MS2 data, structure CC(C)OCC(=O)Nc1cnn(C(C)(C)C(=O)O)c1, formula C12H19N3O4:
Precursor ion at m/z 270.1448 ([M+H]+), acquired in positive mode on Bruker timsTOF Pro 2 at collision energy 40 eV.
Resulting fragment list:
# Tall
84.0565 [C3H6N3+],96.0564 [C4H6N3+],124.0881 [C6H10N3+],136.0877 [C7H10N3+],142.0621 [C5H8N3O2+],182.0933 [C8H12N3O2+]
# Medium
81.0456,82.0536,94.0411 [C4H4N3+],97.0770 [C5H9N2+],111.0560 [C5H7N2O+],112.0515 [C4H6N3O+],124.0515 [C5H6N3O+],135.0560 [C7H7N2O+],184.1086 [C8H14N3O2+],224.1407 [C11H18N3O2+]
CCS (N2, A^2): 168.5
